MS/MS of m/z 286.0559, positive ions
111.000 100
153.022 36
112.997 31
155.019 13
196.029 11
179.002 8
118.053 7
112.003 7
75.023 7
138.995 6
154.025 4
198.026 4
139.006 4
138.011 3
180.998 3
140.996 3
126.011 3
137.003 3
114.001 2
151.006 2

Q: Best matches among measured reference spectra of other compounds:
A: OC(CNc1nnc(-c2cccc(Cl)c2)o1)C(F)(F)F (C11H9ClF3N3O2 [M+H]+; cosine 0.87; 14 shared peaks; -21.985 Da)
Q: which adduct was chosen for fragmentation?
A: [M+H]+
Q: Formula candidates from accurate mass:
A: C12H10ClF2N3O (+2.0 ppm), C8H17ClN3O2PS (+6.5 ppm), C13H5F2N5O (+8.4 ppm), C15H6F3N3 (-9.7 ppm); 39 CHNOPSFCl formulas within 10 ppm
Q: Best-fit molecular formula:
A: C12H10ClF2N3O
Q: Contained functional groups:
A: benzene ring, aryl chloride
Q: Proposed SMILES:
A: FC1(F)CC(Nc2nnc(-c3cccc(Cl)c3)o2)C1
Q: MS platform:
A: Bruker timsTOF Pro 2
Q: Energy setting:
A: 40 eV
Q: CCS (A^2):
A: 165.0
